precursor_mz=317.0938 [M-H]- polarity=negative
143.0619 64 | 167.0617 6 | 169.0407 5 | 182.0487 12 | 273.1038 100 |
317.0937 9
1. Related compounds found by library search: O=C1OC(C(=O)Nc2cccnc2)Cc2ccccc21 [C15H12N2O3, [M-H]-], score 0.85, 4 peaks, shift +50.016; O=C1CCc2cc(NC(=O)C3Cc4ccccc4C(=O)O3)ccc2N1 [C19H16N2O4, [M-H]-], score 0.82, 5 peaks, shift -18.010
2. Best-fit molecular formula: C19H14N2O3
3. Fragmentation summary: 273.1038 C18H13N2O-; 182.0487 C11H6N2O-; 169.0407 C10H5N2O-; 167.0617 C11H7N2-; 143.0619 C9H7N2-
4. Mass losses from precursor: CO2 (carbon dioxide) to 273.1038
5. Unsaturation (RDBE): 14
6. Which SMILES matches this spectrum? O=C1OC(C(=O)Nc2cccc3ncccc23)Cc2ccccc21
7. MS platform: Bruker timsTOF Pro 2
8. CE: stepped 20/40/60 eV
9. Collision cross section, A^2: 172.9
